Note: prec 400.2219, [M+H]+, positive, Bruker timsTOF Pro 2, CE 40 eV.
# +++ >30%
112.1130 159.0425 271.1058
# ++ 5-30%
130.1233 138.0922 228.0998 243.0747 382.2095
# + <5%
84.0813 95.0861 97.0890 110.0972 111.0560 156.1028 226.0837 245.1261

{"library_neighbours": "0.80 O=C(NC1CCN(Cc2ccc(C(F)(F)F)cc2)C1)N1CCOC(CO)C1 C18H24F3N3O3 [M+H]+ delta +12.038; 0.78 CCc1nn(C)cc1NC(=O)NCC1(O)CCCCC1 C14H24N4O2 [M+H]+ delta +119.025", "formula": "C20H28F3N3O2", "fragments": "271.1058 C13H14F3N2O+, 159.0425 C8H6F3+, 112.1130 C7H14N+", "smiles": "CC(C)(O)C1CCCN1C(=O)NC1CCN(Cc2ccc(C(F)(F)F)cc2)C1"}
